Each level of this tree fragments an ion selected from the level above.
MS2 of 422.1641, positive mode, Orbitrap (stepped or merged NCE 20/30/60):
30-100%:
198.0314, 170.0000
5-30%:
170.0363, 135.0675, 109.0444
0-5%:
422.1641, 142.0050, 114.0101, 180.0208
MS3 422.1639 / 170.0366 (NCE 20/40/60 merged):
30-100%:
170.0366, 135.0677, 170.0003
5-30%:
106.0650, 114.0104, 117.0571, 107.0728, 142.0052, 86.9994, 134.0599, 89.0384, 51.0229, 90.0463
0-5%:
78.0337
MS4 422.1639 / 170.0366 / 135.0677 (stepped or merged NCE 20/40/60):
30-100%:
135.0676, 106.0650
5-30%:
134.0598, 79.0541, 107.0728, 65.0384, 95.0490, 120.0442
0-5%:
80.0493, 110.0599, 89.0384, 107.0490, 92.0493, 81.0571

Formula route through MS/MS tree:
C21H26ClFN3O3+, minus C13H17FN2O2 gives C8H9ClNO+, minus Cl gives C8H9NO+
Question: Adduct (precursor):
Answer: [M+H]+
Question: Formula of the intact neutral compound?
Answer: C21H25ClFN3O3
Question: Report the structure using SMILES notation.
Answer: O=C(NCC1CN(Cc2ccc(F)cc2)CCO1)c1cc(Cl)c(N)cc1OCC
Question: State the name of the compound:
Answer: Mosapride
